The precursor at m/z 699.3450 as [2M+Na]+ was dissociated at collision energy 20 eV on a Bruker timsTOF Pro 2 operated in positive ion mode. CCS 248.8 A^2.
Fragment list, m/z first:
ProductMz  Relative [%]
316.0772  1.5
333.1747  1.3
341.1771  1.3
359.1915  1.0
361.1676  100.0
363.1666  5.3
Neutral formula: C16H26N4O2S
Parent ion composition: C32H52N8NaO4S2+
